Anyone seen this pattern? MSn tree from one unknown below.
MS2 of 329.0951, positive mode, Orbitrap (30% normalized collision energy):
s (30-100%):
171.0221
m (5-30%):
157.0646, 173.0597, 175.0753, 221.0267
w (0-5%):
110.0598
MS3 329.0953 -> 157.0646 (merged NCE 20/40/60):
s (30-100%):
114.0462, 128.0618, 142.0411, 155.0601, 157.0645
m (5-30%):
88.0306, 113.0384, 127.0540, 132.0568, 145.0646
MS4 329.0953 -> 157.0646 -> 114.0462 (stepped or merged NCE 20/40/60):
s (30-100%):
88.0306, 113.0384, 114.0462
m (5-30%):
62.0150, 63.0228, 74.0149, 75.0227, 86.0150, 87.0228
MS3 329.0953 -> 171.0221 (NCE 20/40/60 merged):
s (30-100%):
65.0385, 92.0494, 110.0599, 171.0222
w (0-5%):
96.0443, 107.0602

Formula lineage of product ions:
C17H17N2O3S+ -(C6H8N2O2S)-> C11H9O+ -(C2H3O)-> C9H6+
C17H17N2O3S+ -(C11H10O)-> C6H7N2O2S+
Q: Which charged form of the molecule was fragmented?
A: [M+H]+
Q: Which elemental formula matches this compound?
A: C17H16N2O3S
Q: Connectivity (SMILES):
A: N(Cc1ccccn1)S(=O)(=O)c1ccc(OC)c2ccccc12
